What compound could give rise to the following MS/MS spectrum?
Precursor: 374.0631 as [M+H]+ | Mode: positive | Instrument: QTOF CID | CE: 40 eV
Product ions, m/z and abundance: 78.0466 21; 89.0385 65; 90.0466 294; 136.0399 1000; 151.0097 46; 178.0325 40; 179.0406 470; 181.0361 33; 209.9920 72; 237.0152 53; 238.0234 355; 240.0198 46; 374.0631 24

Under [M+H]+, neutral M equals 374.0631 - 1.0073 = 373.0558 Da.
Searched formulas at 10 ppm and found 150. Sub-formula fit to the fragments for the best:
C9H8F5N7O4 +0.1 ppm, 100%
C17H15N3O3S2 +0.9 ppm, 98%
C10H12F4N5O4P -1.3 ppm, 100%
C17H13ClFN5S -1.6 ppm, 100%
Both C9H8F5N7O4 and C17H15N3O3S2 rationalize the MS/MS pattern to the same extent, and the correct formula is C17H15N3O3S2 (+0.9 ppm, RDBE 12).
My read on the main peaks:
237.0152 C10H9N2OS2+, loss of C7H7NO2
209.9920 C8H6N2OS2+, loss of C9H10NO2
136.0399 C7H6NO2+, loss of C10H10N2OS2
90.0466 C7H6+, loss of C10H10N3O3S2
89.0385 C7H5+, loss of C10H11N3O3S2
Fragment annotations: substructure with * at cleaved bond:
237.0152 *Sc1nc2sc3c(c2c(=O)[nH]1)CCCC3
136.0399 *Cc1cccc([N+](=O)[O-])c1
90.0466 *Cc1cccc(*)c1
89.0385 *Cc1cccc(*)c1
Final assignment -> 5-{[(3-nitrophenyl)methyl]sulfanyl}-8-thia-4,6-diazatricyclo[7.4.0.0,2,7]trideca-1(9),2(7),5-trien-3-one, C17H15N3O3S2, O=c1[nH]c(SCc2cccc([N+](=O)[O-])c2)nc2sc3c(c12)CCCC3
